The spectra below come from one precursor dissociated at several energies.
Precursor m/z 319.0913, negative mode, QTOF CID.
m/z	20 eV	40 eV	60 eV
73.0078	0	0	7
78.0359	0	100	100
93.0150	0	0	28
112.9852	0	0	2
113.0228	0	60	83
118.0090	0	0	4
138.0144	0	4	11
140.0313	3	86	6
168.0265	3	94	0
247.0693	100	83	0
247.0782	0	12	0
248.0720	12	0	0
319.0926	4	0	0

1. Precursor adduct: [M-H]-
2. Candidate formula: C16H14F2N2O3
3. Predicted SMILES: Fc1ccc(CN(CCC(=O)O)C(=O)c2cccnc2)cc1F
4. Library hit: 3-{N-[(3,4-difluorophenyl)methyl]-1-(pyridin-3-yl)formamido}propanoic acid
